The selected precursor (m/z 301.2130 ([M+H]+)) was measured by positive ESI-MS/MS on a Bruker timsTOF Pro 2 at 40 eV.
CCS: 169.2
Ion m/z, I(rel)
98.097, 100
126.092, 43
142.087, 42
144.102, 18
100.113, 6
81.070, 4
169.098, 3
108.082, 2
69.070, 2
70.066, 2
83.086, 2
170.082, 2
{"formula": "C15H28N2O4", "smiles": "CCC(CC)(CNC(=O)N1CCC(C)C(C(=O)O)C1)OC"}
